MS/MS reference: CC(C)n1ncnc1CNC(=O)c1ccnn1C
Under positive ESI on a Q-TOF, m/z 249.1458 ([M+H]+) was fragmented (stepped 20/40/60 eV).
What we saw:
       m/z  Abundance        Ion
  109.0403        999   C5H5N2O+
  207.0994        452  C8H11N6O+
  249.1465        137 C11H17N6O+
  189.0887        104    C8H9N6+
   82.0407         70    C3H4N3+
  124.0874         48   C6H10N3+
   83.0610         26    C4H7N2+
  108.0563         22    C5H6N3+
Collision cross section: 160.2
